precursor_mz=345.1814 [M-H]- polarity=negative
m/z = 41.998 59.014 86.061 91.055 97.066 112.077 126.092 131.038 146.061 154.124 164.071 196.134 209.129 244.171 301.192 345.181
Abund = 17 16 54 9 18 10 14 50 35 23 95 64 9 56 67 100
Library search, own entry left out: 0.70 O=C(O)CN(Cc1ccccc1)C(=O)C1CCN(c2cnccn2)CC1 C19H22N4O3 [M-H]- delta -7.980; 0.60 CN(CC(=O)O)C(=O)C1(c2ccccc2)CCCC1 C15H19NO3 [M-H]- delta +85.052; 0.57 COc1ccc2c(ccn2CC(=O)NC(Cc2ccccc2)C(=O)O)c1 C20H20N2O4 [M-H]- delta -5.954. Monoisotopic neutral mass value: 346.1893. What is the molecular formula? C19H26N2O4. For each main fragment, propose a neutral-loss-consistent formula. 301.192 C18H25N2O2-, 196.134 C11H18NO2-, 164.071 C9H10NO2-, 131.038 C8H5NO-, 86.061 C4H8NO-. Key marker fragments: 59.014 = acetate or sugar cross-ring ion; 41.998 = cyanate. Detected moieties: carboxylic acid, amide, benzene ring, piperidine. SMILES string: CC(C)C(=O)N1CCC(C(=O)N(CC(=O)O)Cc2ccccc2)CC1. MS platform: Orbitrap ID-X, MSn scans merged into one pseudo-MS2. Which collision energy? merged NCE 20/30/40/60.
